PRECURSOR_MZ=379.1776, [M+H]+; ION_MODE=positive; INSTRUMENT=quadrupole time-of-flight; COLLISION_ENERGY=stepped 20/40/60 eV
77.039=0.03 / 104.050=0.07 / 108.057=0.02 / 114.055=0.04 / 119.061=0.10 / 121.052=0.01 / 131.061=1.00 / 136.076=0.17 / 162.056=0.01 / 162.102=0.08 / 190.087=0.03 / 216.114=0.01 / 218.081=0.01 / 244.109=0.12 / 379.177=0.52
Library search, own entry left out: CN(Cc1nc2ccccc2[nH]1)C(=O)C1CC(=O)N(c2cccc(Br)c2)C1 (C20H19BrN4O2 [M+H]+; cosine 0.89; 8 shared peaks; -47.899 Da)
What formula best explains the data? C21H22N4O3
Give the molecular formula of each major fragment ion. 244.109 C13H14N3O2+, 136.076 C8H10NO+, 131.061 C8H7N2+
Fingerprint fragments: 77.039 = phenyl
Proposed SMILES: c1cccc2nc(CN(C)C(=O)C3CC(=O)N(c4cccc(OC)c4)C3)[nH]c12
Name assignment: N-[(1H-1,3-benzodiazol-2-yl)methyl]-1-(3-methoxyphenyl)-N-methyl-5-oxopyrrolidine-3-carboxamide
